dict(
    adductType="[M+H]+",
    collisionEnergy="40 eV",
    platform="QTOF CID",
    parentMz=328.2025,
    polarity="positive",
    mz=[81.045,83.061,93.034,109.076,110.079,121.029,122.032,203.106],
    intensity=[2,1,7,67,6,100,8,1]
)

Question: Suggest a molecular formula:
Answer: C19H25N3O2
Question: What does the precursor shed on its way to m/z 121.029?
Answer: C12H21N3
Question: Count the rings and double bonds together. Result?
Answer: 9
Question: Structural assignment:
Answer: c1cnc(C(C)NC(=O)c2ccc(OC3CCCCC3)cc2)n1C
Question: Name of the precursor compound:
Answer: 4-(cyclohexyloxy)-N-[1-(1-methyl-1H-imidazol-2-yl)ethyl]benzamide
